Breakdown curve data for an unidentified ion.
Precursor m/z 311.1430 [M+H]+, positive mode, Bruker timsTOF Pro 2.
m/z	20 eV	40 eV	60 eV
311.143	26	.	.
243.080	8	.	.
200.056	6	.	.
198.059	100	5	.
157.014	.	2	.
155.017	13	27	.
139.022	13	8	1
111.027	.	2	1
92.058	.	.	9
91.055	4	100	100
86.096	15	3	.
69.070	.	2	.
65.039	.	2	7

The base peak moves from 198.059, C9H12NO2S+, at the lowest energy to 91.055, C7H7+, at the highest.
- What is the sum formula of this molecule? C15H22N2O3S
- Write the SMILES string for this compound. C(C)(NS(=O)(=O)c1cccc(C)c1)C(=O)NC1CCCC1
